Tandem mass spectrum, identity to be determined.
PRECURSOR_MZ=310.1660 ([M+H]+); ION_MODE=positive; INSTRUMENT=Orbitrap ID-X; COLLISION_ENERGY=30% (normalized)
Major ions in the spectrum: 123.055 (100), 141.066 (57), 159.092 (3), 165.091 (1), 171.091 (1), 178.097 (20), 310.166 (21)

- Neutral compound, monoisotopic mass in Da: 309.1590
- State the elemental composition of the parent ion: C17H20N5O+
- Annotate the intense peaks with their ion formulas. 178.097 C9H12N3O+; 159.092 C10H11N2+; 123.055 C6H7N2O+
- Formula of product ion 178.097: C9H12N3O+
- Which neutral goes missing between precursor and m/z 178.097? C8H8N2
- From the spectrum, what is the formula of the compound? C17H19N5O
- Double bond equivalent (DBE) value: 11
- Functional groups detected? amide, benzene ring, imidazole, pyrazole
- SMILES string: Cc1cc(C(=O)N2CC(n3c(C)nc4ccccc43)C2)nn1C
